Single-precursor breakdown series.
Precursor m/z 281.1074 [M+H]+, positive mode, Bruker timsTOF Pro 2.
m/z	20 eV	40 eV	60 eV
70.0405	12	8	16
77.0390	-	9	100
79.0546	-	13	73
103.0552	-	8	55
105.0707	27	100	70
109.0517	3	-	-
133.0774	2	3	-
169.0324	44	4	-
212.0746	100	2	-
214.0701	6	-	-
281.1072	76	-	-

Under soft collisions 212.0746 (C10H14NO2S+) leads; under hard collisions 77.0390 (C6H5+) leads.
- Chemical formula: C12H16N4O2S
- Structure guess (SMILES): Cc1ccc(S(=O)(=O)NCCn2cncn2)cc1C
